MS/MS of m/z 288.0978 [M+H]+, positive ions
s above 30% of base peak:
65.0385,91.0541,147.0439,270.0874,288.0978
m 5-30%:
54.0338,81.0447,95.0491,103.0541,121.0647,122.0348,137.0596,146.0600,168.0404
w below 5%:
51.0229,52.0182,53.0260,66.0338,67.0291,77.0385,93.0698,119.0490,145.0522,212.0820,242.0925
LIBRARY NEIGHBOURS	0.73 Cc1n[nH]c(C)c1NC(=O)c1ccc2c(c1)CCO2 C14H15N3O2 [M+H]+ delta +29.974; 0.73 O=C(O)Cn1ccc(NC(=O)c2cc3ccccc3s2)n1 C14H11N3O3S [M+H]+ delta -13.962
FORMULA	C14H13N3O4
PRECURSOR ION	C14H14N3O4+
RDBE	10
SMILES	O=C(O)Cn1ccc(NC(=O)c2ccc3c(c2)CCO3)n1
INSTRUMENT	Orbitrap ID-X, MSn scans merged into one pseudo-MS2
COLLISION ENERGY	merged NCE 20/30/40/60
